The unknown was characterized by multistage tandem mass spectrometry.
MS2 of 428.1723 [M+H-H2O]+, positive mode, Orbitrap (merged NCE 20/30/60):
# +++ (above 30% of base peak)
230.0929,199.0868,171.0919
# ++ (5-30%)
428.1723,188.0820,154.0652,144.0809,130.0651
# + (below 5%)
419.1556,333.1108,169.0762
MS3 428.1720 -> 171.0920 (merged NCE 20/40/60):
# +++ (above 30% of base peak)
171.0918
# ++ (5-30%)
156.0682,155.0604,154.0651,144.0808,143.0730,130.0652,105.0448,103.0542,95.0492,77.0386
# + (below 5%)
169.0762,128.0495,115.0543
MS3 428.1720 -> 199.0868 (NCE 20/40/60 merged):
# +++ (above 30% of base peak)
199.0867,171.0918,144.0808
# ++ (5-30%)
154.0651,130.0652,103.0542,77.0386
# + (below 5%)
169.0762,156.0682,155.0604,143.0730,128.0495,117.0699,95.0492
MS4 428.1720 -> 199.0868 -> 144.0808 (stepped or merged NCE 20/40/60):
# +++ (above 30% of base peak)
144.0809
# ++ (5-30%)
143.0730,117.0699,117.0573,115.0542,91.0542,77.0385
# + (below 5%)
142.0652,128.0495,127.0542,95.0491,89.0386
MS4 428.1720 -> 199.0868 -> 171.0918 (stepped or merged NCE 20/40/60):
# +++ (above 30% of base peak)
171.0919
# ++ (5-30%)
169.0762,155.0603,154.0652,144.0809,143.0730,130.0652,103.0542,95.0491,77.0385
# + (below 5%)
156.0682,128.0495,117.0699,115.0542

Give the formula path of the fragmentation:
C24H22N5O3+ -(C13H11N3O3)-> C11H11N2+
C24H22N5O3+ -(C12H11N3O2)-> C12H11N2O+ -(C2HNO)-> C10H10N+
C24H22N5O3+ -(C12H11N3O2)-> C12H11N2O+ -(CO)-> C11H11N2+
Formula	C24H23N5O4
Smiles	CC1NC2N(C1=O)c1ccccc1C2(O)CC1C(=O)NC(C)c2nc3ccccc3c(=O)n21
Name	Fumiquinazoline a
